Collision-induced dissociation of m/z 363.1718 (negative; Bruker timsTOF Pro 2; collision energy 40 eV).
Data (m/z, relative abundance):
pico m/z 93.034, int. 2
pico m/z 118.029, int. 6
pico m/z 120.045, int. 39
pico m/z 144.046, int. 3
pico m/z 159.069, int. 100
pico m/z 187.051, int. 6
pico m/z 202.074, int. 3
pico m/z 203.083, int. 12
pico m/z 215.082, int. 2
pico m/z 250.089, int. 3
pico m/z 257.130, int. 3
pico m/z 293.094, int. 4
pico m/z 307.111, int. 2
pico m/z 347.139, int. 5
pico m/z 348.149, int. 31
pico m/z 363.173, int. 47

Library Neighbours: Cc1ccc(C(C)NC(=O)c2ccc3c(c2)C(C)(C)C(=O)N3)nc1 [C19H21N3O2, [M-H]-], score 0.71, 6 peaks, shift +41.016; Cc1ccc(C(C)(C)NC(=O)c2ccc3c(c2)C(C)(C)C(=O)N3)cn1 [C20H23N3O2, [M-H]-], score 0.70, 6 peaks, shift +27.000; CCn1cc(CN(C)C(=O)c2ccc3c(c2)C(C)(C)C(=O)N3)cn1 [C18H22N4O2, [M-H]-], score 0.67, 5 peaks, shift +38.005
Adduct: [M-H]-
Formula: C22H24N2O3
Neutral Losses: CH3 (a methyl radical) to 348.149
Smiles: CC1(C)C(=O)Nc2cc(C(=O)NCc3ccccc3OCC3CC3)ccc21
